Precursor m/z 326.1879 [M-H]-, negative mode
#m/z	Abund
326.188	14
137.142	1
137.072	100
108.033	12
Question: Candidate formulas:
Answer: C19H25N3O2 (+1.5 ppm), C11H29N5O4S (+3.5 ppm), C14H26ClN7 (+4.1 ppm); 27 CHNOPSFCl formulas within 10 ppm
Question: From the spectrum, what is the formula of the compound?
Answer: C19H25N3O2
Question: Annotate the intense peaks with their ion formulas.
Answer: 137.072 C7H9N2O-; 108.033 C5H4N2O-
Question: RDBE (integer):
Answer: 9
Question: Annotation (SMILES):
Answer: C(C)(C)(CCc1ccccc1)NC(=O)Nc1ccc(=O)n(CC)c1
Question: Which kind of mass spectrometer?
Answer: Bruker timsTOF Pro 2
Question: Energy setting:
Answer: 20 eV
Question: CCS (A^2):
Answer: 188.9
